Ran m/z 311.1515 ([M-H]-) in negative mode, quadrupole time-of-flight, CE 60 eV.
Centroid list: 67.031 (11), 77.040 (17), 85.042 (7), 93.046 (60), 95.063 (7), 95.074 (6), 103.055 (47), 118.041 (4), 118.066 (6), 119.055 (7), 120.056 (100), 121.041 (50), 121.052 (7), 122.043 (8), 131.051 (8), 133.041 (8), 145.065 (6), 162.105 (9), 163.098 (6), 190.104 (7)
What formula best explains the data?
C17H20N4O2
Which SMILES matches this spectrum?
O=C1CC(c2ccccc2)N(C(=O)CCc2c[nH]cn2)CCN1
Library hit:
1-[3-(1H-imidazol-4-yl)propanoyl]-7-phenyl-1,4-diazepan-5-one
